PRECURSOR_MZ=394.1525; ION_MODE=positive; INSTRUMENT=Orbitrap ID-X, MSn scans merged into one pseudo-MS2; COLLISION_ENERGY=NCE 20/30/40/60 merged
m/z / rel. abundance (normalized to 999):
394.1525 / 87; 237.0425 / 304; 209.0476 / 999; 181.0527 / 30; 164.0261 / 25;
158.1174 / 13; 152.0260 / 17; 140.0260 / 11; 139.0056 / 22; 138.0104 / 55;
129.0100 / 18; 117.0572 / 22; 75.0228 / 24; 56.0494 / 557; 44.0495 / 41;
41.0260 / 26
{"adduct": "[M+H]+", "formula": "C19H24ClN3O4", "fragments": "237.0425 C11H10ClN2O2+; 209.0476 C10H10ClN2O+; 181.0527 C9H10ClN2+; 138.0104 C7H5ClN+; 56.0494 C3H6N+; 44.0495 C2H6N+", "smiles": "CCOC(=O)C1CCCN(C(=O)CN2CCN(c3cccc(Cl)c3)C2=O)C1"}
